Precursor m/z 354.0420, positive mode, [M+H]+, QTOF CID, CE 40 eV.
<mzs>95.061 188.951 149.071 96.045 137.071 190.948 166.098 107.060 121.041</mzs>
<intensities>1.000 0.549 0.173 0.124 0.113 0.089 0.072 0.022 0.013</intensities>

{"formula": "C15H13Cl2N3O3", "smiles": "O=C(CCNC(=O)c1c(O)cc(Cl)cc1Cl)Nc1ccncc1"}
